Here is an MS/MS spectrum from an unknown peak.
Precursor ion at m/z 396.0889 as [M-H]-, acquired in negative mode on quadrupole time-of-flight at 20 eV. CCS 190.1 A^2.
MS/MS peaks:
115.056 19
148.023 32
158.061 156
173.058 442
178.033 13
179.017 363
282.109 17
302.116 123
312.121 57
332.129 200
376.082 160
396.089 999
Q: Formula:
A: C19H18F3NO3S
Q: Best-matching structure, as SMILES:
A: C(c1cccc(CC(=O)NC2CS(=O)(=O)Cc3ccccc32)c1)C(F)(F)F
